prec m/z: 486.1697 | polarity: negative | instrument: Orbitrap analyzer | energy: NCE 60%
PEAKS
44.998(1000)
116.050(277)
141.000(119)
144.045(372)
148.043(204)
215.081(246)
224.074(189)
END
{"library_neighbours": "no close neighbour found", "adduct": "[M+HCOO]-", "candidate_formulas": "C18H25ClF5N5 (-0.8 ppm), C15H23N9O7 (-1.2 ppm), C16H30ClFN5O4P (+1.6 ppm), C23H27N3O4S (-1.7 ppm), C16H24F5N7S (-4.3 ppm); 93 CHNOPSFCl formulas within 5 ppm", "formula": "C23H27N3O4S", "smiles": "CCNC(=O)C1Cc2ccccc2N1C(=O)c1ccc(S(=O)(=O)N2CCCCC2)cc1"}
